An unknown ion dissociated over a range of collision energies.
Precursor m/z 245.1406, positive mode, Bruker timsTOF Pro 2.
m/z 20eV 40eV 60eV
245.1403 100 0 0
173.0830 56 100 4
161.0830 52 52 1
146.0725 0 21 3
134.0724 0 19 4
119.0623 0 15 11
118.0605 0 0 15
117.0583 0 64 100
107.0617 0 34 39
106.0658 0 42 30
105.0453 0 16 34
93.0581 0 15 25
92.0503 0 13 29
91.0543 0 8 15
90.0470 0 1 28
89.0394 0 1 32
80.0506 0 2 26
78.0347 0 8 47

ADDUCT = [M+H]+
FRAGMENTS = 173.0830 C9H9N4+, 161.0830 C8H9N4+, 146.0725 C8H8N3+, 134.0724 C7H8N3+, 119.0623 C7H7N2+, 107.0617 C6H7N2+, 105.0453 C6H5N2+, 80.0506 C5H6N+
FORMULA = C13H16N4O
SMILES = c1ccc(-c2n[nH]cc2NC2CCOCC2)nc1
